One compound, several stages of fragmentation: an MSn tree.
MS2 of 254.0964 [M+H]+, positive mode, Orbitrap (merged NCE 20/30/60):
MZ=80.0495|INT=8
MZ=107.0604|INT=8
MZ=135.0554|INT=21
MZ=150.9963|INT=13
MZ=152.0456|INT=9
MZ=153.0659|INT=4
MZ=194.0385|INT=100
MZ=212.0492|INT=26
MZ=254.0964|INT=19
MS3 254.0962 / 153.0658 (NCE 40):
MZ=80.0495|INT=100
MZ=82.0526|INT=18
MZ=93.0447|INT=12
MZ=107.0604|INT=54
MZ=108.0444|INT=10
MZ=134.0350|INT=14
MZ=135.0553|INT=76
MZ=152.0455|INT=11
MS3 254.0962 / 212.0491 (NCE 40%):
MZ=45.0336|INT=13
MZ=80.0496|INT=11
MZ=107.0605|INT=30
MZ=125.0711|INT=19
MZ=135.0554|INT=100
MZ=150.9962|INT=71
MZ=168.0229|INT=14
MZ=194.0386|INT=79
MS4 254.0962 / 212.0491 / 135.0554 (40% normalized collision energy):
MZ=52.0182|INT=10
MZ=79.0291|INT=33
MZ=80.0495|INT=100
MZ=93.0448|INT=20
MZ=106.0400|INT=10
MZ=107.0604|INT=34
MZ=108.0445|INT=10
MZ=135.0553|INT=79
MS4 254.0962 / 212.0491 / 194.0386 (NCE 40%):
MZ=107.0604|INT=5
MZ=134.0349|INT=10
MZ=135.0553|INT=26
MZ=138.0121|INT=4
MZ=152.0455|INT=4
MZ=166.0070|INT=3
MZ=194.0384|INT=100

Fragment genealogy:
C11H16N3O2S+, minus C3H6 gives C8H10N3O2S+, minus H2O gives C8H8N3OS+
formula	C11H15N3O2S
class	Organoheterocyclic compounds > Pyrrolopyrimidines
smiles	[nH]1c(=O)c2[nH]ccc2n(CCOC(C)C)c1=S
name	Verdiperstat
